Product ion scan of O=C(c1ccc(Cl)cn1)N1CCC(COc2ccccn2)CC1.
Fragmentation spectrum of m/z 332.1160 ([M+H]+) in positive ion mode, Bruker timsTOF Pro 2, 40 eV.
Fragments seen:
81.071 [3] C6H9+; 96.045 [5] C5H6NO+; 111.996 [100] C5H3ClN+
130.006 [4]; 139.990 [99] C6H3ClNO+; 158.000 [2]
169.017 [6] C7H6ClN2O+; 237.080 [29] C12H14ClN2O+
CCS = 173.3
